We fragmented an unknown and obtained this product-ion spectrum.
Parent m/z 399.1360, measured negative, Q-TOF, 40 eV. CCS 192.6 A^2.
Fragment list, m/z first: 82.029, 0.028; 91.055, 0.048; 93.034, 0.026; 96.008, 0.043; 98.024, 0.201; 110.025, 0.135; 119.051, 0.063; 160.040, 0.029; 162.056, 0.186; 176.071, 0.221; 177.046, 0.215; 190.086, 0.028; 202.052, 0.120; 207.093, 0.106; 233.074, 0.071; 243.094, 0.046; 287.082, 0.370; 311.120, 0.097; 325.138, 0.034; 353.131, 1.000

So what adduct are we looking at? [M+HCOO]-. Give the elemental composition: C20H19FN2O3. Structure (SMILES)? N(C(=O)CN1C(=O)C2C3C=CC(C3)C2C1=O)C1(c2ccc(F)cc2)CC1.
